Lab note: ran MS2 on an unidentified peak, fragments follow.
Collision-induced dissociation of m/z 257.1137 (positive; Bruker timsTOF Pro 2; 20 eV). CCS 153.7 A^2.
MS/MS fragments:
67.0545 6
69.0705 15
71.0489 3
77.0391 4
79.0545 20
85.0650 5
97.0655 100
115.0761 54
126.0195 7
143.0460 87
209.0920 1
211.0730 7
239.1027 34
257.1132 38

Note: [M+H]+ assumed; M = 257.1137 - 1.0073 = 256.1064 Da.
Within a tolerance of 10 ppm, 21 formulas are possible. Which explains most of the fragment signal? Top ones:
C10H22FO2PS +0.8 ppm, 81%
C11H16N2O5 +2.0 ppm, 100%
C9H18F2N2O2S +2.8 ppm, 93%
C10H19F2O3P +9.5 ppm, 64%
On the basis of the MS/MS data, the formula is C11H16N2O5 (+2.0 ppm; 5 rings and double bonds).
Interpretation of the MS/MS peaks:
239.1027 C11H15N2O4+, loss of water (H2O)
211.0730 C9H11N2O4+, loss of C2H6O
143.0460 C5H7N2O3+, loss of C6H10O2
115.0761 C6H11O2+, loss of C5H6N2O3
97.0655 C6H9O+, loss of C5H8N2O4
79.0545 C6H7+, loss of C5H10N2O5
69.0705 C5H9+, loss of C6H8N2O5
Which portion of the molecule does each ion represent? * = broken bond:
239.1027 *CCC1(NC(=O)c2cc(OC)no2)CCOC1
211.0730 *C1(NC(=O)c2cc(OC)no2)CCOC1
143.0460 *NC(=O)c1cc(OC)no1
115.0761 *C1(CCO)CCOC1
Identified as COc1cc(C(=O)NC2(CCO)CCOC2)on1 (molecular formula C11H16N2O5).
